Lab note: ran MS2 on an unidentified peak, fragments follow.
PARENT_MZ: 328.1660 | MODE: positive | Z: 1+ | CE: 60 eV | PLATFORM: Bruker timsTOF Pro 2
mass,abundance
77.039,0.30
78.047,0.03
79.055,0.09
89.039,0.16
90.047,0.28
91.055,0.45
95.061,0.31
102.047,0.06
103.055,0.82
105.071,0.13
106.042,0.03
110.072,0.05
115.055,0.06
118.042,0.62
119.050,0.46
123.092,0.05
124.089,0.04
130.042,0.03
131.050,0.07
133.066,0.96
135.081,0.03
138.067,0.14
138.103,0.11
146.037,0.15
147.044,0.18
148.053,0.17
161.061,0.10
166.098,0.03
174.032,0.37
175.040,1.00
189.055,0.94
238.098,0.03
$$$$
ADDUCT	[M+H]+
NEUTRAL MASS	327.1583
PRECURSOR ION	C18H22N3O3+
FRAGMENTS	189.055 C11H9O3+; 175.040 C10H7O3+; 133.066 C9H9O+; 119.050 C8H7O+; 118.042 C6H4N3+; 103.055 C8H7+; 95.061 C5H7N2+; 77.039 C6H5+
DIAGNOSTIC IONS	77.039 = phenyl
FORMULA	C18H21N3O3
RDBE	10
GROUPS	amide; methoxy; benzene ring; furan; pyrazole
SMILES	CCn1nc(C)c(NC(=O)c2oc3c(OC)cccc3c2C)c1C
NAME	N-(1-ethyl-3,5-dimethyl-1H-pyrazol-4-yl)-7-methoxy-3-methyl-1-benzofuran-2-carboxamide
